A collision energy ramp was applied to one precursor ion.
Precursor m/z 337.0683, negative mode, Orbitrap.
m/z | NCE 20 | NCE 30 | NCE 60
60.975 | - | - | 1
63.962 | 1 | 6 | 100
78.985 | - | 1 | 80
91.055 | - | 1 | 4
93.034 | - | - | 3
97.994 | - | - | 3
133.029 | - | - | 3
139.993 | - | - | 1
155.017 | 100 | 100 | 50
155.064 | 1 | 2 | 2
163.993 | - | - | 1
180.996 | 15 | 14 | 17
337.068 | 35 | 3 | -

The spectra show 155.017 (C7H7O2S-) as the strongest signal at low energy, with 63.962 (O2S-) taking its place at high energy.
1. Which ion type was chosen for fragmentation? [M-H]-
2. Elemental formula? C15H18N2O3S2
3. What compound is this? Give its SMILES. CC(C)(C)c1csc(NC(=O)CS(=O)(=O)c2ccccc2)n1
